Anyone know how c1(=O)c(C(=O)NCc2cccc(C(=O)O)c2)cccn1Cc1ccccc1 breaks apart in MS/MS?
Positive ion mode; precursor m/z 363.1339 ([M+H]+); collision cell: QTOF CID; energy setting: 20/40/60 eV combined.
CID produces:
high [above 30% of base peak]: 91.0548 [C7H7+]; 212.0714 [C13H10NO2+]; 345.1243 [C21H17N2O3+]; 363.1350 [C21H19N2O4+] | mid [5-30%]: 135.0447 [C8H7O2+]
CCS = 192.6
